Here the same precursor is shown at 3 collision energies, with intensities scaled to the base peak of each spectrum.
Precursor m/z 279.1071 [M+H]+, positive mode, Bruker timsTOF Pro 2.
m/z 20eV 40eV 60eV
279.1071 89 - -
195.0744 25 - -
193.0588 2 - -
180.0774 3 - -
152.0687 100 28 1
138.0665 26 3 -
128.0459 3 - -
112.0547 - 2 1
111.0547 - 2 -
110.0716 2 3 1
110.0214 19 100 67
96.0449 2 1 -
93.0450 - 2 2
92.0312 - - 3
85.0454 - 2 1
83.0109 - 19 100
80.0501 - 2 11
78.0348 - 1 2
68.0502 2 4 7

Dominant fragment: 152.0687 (C6H9F3N+) at low energy, 83.0109 (C2H2F3+) at high energy.
Question: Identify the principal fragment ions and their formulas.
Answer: 195.0744 C7H10F3N2O+; 152.0687 C6H9F3N+; 138.0665 C6H8N3O+; 110.0214 C3H3F3N+; 83.0109 C2H2F3+
Question: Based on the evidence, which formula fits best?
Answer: C10H13F3N4O2
Question: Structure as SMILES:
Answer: Cc1nc(C(=O)NC2CC(NCC(F)(F)F)C2)no1
